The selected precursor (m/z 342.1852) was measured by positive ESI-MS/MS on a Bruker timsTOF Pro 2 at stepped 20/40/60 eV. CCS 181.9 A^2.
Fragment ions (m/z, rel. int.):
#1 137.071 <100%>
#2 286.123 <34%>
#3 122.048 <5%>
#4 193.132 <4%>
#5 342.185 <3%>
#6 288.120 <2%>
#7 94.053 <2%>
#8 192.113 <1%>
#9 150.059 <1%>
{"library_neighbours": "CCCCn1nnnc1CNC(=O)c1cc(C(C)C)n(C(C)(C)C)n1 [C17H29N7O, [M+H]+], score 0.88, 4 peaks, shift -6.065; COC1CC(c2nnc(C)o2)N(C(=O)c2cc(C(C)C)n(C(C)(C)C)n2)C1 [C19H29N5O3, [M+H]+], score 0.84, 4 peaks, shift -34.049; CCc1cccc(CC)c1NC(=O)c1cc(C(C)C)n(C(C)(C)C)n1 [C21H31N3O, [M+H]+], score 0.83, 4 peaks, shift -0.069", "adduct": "[M+H]+", "candidate_formulas": "C16H27N3O3S (+1.8 ppm), C15H29ClFNO4 (+3.0 ppm), C12H26F2N5O2P (-3.8 ppm), C13H26ClF2N5O (-4.3 ppm); 39 CHNOPSFCl formulas within 10 ppm", "formula": "C16H27N3O3S", "fragments": "286.123 C12H20N3O3S+, 137.071 C7H9N2O+", "groups": "amide, sulfone, pyrazole", "smiles": "CC(C)c1cc(C(=O)N(C)C2CCS(=O)(=O)C2)nn1C(C)(C)C", "name": "1-tert-butyl-N-(1,1-dioxo-1lambda6-thiolan-3-yl)-N-methyl-5-(propan-2-yl)-1H-pyrazole-3-carboxamide"}
